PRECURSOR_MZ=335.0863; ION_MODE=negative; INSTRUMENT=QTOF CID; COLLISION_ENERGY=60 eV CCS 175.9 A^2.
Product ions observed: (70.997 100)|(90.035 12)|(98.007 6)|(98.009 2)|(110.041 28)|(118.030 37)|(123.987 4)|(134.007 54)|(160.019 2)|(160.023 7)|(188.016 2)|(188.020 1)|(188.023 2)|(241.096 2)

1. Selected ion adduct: [M-H]-
2. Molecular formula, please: C16H17FN2O3S
3. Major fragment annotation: 118.030 C7H4NO-, 110.041 C6H5FN-, 98.007 C4H4NS-, 90.035 C6H4N-
4. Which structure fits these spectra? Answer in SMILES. c1cc(F)c(NC(=O)Cc2csc(C(C)(C)C)n2)cc1C(=O)O
